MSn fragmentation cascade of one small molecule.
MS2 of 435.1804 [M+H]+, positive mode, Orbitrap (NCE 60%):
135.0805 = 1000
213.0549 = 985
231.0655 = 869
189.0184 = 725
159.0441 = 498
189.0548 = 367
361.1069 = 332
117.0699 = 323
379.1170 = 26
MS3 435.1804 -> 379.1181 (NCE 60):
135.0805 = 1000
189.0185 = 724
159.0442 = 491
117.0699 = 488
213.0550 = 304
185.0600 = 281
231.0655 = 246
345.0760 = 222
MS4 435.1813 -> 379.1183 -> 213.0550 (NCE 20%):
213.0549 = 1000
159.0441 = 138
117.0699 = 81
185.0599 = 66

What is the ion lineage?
C26H27O6+ -(C4H8)-> C22H19O6+ -(C9H10O3)-> C13H9O3+
Q: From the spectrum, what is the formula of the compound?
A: C26H26O6
Q: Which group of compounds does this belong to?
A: Isoflavonoids / Isoflavans
Q: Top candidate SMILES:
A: COc1cc(O)ccc1-c1coc2c(CC=C(C)C)c3c(c(O)c2c1=O)C=CC(C)(C)O3
Q: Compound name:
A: 3-(2-Methoxy-4-hydroxyphenyl)-5-hydroxy-8,8-dimethyl-10-prenyl-4H,8H-benzo[1,2-b:5,4-b']dipyran-4-one
